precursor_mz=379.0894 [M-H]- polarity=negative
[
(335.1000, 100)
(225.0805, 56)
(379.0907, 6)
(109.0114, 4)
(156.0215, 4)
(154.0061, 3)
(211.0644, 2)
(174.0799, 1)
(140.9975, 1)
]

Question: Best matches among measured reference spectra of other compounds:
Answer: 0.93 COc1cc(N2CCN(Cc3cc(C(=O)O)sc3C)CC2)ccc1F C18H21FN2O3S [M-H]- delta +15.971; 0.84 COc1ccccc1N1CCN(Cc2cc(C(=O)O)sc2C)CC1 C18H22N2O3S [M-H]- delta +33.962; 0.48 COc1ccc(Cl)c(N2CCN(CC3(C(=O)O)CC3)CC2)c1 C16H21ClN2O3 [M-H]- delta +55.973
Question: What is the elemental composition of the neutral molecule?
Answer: C18H21ClN2O3S
Question: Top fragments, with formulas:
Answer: 335.1000 C17H20ClN2OS-, 225.0805 C11H14ClN2O-, 109.0114 C6H5S-
Question: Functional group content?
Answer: carboxylic acid; methoxy; tertiary amine; aniline nitrogen; benzene ring; piperazine; thiophene
Question: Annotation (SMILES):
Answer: C1CN(Cc2cc(C(=O)O)sc2C)CCN1c1cc(OC)ccc1Cl
Question: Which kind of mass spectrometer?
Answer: Bruker timsTOF Pro 2
Question: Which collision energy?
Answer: stepped 20/40/60 eV
Question: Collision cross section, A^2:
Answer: 188.4
